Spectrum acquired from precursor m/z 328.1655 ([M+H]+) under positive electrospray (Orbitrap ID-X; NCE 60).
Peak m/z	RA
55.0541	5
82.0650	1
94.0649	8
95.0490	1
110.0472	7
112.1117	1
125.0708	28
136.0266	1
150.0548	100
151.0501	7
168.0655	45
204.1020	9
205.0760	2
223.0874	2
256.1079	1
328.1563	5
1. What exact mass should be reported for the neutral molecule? 327.1583
2. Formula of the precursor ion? C18H22N3O3+
3. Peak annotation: 204.1020 C12H14NO2+, 150.0548 C8H8NO2+, 125.0708 C6H9N2O+, 110.0472 C5H6N2O+, 94.0649 C6H8N+
4. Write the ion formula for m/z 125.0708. C6H9N2O+
5. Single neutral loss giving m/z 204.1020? C6H8N2O
6. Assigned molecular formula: C18H21N3O3
7. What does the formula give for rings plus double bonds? 10
8. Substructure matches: amide, methoxy, pyridine
9. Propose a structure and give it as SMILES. COc1ccc(NC(=O)c2c(C)cc(C)n(CC3CC3)c2=O)cn1
